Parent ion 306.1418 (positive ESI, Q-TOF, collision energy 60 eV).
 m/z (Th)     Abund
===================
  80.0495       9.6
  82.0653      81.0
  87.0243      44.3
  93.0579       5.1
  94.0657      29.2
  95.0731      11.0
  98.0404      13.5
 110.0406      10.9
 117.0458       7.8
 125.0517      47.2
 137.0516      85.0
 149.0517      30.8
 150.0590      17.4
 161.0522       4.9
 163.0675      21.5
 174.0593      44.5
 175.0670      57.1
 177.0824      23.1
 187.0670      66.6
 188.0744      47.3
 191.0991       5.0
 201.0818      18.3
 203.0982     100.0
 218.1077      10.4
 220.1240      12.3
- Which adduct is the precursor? [M+H]+
- what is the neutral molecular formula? C16H17F2N3O
- Loss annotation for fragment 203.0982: C4H6FNO
- Propose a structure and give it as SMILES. O=C(C1CC1F)N1CCC(c2nc3c(F)cccc3[nH]2)CC1
